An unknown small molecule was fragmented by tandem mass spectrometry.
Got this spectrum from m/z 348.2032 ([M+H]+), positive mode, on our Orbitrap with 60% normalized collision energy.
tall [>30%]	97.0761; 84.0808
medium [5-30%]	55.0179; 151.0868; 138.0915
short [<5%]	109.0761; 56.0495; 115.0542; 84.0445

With [M+H]+ as the ion type, we get M = 348.2032 - 1.0073 = 347.1959.
Entry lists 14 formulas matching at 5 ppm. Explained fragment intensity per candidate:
C17H25N5O3 +0.5 ppm, 100%
C14H26FN5O4 -2.8 ppm, 99%
C12H26ClN9O +3.0 ppm, 99%
C17H25N5O3 is favoured by the fragmentation data (+0.5 ppm; RDBE 8).
Identify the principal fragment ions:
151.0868 C8H11N2O+, loss of C9H15N3O2
138.0915 C8H12NO+, loss of C9H14N4O2
109.0761 C6H9N2+, loss of C11H17N3O3
97.0761 C5H9N2+, loss of C12H17N3O3
84.0808 C5H10N+, loss of C12H16N4O3; tetrahydropyridinium (piperidine type)
55.0179 C3H3O+, loss of C14H23N5O2
Explained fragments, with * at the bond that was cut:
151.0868 *C(=O)CCn1nc(C)cc1C
138.0915 *CCC(=O)N1CCCC(*)C1
109.0761 *Cn1nc(C)cc1C
97.0761 *n1nc(C)cc1C
Conclusion: 3-(3,5-DIMETHYL-1H-PYRAZOL-1-YL)-1-{3-[(3-METHYL-1,2,4-OXADIAZOL-5-YL)METHOXY]PIPERIDIN-1-YL}PROPAN-1-ONE, C17H25N5O3, Cc1cc(C)n(CCC(=O)N2CCCC(OCc3nc(C)no3)C2)n1.
